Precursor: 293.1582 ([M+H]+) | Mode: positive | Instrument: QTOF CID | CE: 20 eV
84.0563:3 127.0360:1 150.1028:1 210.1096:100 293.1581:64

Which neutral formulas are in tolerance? C10H24N6S2 (+1.8 ppm), C15H18F2N4 (+3.3 ppm), C17H24O2S (+4.2 ppm); 18 CHNOPSFCl formulas within 10 ppm
Give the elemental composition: C15H18F2N4
What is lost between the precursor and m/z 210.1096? C3H5N3
What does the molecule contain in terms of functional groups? tertiary amine; benzene ring; piperidine; aryl fluoride
Which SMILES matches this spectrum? c1(C)nc(C2CCCCN2Cc2cccc(F)c2F)n[nH]1
